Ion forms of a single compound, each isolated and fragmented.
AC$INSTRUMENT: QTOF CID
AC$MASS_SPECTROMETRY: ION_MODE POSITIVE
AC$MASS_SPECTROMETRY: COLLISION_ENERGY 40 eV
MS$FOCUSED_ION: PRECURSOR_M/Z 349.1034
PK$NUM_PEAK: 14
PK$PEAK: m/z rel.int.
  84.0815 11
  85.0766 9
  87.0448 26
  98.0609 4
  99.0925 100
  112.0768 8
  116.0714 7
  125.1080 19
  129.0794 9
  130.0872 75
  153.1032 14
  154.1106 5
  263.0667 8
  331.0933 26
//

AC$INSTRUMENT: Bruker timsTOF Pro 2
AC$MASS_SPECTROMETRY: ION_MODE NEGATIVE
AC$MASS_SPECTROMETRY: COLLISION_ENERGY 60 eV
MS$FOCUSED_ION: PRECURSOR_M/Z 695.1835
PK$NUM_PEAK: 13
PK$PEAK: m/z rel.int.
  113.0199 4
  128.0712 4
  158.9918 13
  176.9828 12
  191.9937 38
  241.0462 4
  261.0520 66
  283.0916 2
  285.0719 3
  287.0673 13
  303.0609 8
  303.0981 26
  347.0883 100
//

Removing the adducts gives 348.0961 from 349.1034 as [M+H]+; 348.0954 from 695.1835 as [2M-H]-.
1. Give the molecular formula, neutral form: C14H18F2N2O4S
2. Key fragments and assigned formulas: from the [2M-H]- precursor, 347.0883 C14H17F2N2O4S-, 191.9937 C6H4F2NO2S-, 176.9828 C6H3F2O2S-, 158.9918 C6H4FO2S-, 128.0712 C6H10NO2-
3. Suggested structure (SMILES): O=C(O)CCCN1CCN(S(=O)(=O)c2cc(F)ccc2F)CC1
4. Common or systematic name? 4-[4-(2,5-difluorobenzenesulfonyl)piperazin-1-yl]butanoic acid
